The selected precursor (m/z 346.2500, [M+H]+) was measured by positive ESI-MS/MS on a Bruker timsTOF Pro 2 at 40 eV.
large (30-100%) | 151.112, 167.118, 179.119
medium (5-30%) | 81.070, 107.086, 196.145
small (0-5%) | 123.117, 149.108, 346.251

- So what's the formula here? C20H31N3O2
- Structure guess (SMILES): Cn1ccnc1C1OCCCC1CNC(=O)C=C1CCC(C)(C)CC1
